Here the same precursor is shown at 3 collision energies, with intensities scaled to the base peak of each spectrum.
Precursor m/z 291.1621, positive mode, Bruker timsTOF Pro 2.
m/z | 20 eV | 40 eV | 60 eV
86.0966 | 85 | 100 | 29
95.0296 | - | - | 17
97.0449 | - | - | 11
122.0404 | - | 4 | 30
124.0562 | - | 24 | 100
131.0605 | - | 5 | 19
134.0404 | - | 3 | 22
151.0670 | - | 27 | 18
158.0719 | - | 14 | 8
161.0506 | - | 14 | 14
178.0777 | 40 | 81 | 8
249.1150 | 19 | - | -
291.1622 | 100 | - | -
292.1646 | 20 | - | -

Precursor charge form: [M+H]+
Elemental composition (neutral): C15H19FN4O
Which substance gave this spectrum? N-[1-(2-fluorophenyl)-1H-pyrazol-4-yl]-2-[methyl(propan-2-yl)amino]acetamide
Tentative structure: CC(C)N(C)CC(=O)Nc1cnn(-c2ccccc2F)c1
